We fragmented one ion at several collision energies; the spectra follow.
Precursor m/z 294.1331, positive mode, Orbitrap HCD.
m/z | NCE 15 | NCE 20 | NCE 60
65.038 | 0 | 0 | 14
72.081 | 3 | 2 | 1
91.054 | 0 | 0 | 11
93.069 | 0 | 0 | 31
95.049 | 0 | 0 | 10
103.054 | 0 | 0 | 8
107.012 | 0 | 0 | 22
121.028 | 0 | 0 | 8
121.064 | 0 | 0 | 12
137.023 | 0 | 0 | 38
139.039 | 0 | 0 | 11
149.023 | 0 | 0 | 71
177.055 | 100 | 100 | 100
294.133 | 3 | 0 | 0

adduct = [M+H]+
formula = C15H19NO5
smiles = CC(C)C(NC(=O)c1ccc2c(c1)OCCCO2)C(=O)O
